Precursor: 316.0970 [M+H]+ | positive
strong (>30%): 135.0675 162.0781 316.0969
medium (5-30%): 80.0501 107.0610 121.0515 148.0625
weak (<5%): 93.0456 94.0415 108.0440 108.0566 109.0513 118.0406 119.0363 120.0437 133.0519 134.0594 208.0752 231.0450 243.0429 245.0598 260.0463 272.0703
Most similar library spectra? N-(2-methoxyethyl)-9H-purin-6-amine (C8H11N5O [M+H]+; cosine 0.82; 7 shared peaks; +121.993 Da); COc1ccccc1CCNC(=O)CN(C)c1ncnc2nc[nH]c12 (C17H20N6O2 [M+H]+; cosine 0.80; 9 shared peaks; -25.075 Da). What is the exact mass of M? 315.0887. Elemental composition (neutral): C15H14ClN5O. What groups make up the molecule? benzene ring, morpholine, pyrazole, pyrimidine, aryl chloride. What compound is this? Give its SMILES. C1CN(c2ncnc3[nH]ncc23)CC(c2ccc(Cl)cc2)O1. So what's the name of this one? 2-(4-chlorophenyl)-4-{1H-pyrazolo[3,4-d]pyrimidin-4-yl}morpholine. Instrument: Bruker timsTOF Pro 2. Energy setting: 40 eV.
